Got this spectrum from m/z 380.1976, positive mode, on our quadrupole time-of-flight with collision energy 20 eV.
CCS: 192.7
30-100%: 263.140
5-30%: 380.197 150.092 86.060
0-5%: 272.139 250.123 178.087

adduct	[M+H]+
formula	C22H25N3O3
smiles	COc1ccc(C(CNC(=O)C2CC(O)CN2)c2c[nH]c3ccccc23)cc1
name	4-hydroxy-N-[2-(1H-indol-3-yl)-2-(4-methoxyphenyl)ethyl]pyrrolidine-2-carboxamide
